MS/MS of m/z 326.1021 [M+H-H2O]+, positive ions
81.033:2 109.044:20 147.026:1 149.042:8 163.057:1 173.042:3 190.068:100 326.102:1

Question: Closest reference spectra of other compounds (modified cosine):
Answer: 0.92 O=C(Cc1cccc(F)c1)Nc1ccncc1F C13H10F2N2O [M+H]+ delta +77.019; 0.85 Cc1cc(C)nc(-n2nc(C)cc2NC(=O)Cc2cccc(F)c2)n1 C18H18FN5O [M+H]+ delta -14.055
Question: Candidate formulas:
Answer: C9H19F2N7OS2 (-1.9 ppm), C14H14ClN9 (-2.0 ppm), C19H18FNO2S (+3.4 ppm), C8H19Cl2N9O2 (+4.4 ppm); 36 CHNOPSFCl formulas within 5 ppm
Question: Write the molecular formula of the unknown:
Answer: C19H18FNO2S
Question: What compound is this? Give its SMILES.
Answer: CC(O)(CNC(=O)Cc1ccc(F)cc1)c1cc2ccccc2s1
Question: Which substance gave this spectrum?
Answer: N-[2-(1-benzothiophen-2-yl)-2-hydroxypropyl]-2-(4-fluorophenyl)acetamide
Question: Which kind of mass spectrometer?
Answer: Orbitrap ID-X
Question: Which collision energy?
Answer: 30% (normalized)
